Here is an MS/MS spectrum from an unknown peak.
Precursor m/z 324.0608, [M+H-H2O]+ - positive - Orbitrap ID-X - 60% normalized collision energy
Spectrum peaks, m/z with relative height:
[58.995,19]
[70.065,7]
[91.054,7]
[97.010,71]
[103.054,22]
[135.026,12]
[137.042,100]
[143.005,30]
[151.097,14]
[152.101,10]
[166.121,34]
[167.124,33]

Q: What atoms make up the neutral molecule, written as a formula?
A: C16H17ClFNO2S
Q: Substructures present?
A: amide; alcohol; benzene ring; thiophene; aryl fluoride; aryl chloride
Q: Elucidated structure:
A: CC(O)(CNC(=O)Cc1c(F)cccc1Cl)Cc1ccsc1
